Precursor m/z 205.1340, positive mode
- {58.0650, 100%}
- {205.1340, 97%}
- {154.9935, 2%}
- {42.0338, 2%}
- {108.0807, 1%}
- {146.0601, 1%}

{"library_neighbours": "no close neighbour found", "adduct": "[M+H]+", "candidate_formulas": "C12H16N2O (+2.3 ppm), C9H17FN2O2 (-3.3 ppm)", "formula": "C12H16N2O", "fragments": "58.0650 C3H8N+", "class": "Lupin alkaloids / Cytisine and derivatives", "smiles": "CN1CC2CC(C1)c1cccc(=O)n1C2", "name": "N-Methylcytisine", "reported_from": "Sophora flavescens, Sophora tonkinensis and 112 more", "instrument": "Orbitrap ID-X", "collision_energy": "stepped or merged NCE 20/45/60"}
